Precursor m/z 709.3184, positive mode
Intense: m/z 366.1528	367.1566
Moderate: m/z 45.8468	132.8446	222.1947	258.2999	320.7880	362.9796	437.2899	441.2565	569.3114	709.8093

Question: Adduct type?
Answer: [2M+Na]+
Question: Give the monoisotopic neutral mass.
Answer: 343.1644
Question: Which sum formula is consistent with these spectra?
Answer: C17H21N5O3
Question: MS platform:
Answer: Bruker timsTOF Pro 2
Question: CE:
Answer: 40 eV
Question: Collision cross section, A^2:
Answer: 253.9
